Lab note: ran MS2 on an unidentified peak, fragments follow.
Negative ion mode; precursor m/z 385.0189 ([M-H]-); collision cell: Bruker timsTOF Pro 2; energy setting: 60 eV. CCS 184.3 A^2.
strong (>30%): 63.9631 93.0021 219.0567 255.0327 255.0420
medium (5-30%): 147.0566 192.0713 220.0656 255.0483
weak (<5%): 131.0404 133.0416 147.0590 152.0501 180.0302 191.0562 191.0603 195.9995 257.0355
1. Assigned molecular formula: C16H16Cl2N2O3S
2. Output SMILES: CCS(=O)(=O)Nc1ccc(NC(=O)c2c(Cl)cccc2Cl)cc1C
